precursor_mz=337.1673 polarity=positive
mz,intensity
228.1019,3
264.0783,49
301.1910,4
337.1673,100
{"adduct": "[M+H]+", "formula": "C18H25ClN2O2", "fragments": "301.1910 C18H25N2O2+; 264.0783 C14H15ClNO2+", "groups": "amide; benzene ring; aryl chloride", "smiles": "CC(C)CNC(=O)c1ccc(Cl)c(NC(=O)CC2CCCC2)c1", "instrument": "Orbitrap ID-X", "collision_energy": "20% (normalized)"}
